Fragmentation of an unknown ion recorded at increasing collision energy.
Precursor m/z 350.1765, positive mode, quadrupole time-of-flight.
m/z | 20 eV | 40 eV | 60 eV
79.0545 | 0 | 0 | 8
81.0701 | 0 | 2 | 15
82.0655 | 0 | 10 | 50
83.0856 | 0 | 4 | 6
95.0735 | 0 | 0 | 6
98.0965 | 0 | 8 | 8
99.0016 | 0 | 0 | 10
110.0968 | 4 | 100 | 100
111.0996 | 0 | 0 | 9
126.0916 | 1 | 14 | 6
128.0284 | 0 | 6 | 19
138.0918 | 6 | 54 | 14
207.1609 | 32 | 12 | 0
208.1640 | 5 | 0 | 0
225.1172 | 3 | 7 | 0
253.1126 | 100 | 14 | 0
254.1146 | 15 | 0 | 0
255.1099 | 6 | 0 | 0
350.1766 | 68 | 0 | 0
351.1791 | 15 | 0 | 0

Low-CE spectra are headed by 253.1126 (C11H17N4OS+); high-CE spectra are headed by 110.0968 (C7H12N+).
Adduct: [M+H]+
Fragments: 253.1126 C11H17N4OS+, 207.1609 C11H19N4+, 138.0918 C8H12NO+, 128.0284 C4H6N3S+, 126.0916 C7H12NO+, 110.0968 C7H12N+, 99.0016 C3H3N2S+, 82.0655 C5H8N+
Formula: C15H23N7OS
Smiles: Cc1nc(C)n(CC2CCCCN2CC(=O)Nc2nnc(C)s2)n1
